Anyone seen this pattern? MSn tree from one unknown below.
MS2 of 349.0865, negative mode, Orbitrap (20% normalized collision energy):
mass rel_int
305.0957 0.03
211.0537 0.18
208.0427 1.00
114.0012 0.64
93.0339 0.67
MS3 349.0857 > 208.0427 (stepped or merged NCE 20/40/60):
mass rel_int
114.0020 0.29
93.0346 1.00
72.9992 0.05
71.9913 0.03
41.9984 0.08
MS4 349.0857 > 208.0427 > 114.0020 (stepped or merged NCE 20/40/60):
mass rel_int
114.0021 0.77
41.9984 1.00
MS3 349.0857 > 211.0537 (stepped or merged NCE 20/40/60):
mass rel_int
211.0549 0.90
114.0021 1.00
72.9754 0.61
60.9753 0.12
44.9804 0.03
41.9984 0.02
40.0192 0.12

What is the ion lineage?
C16H17N2O5S- -(C6H7NO3)-> C10H10NO2S- -(C6H6O)-> C4H4NOS-
C16H17N2O5S- -(C7H6O3)-> C9H11N2O2S-
1. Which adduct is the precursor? [M-H]-
2. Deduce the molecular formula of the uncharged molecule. C16H18N2O5S
3. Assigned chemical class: Organic acids and derivatives > Carboxylic acids and derivatives
4. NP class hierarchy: Amino acids and Peptides > β-lactams > Penicillins
5. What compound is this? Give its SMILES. CC1(C)SC2C(NC(=O)COc3ccccc3)C(=O)N2C1C(=O)O
6. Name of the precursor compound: penicillin v
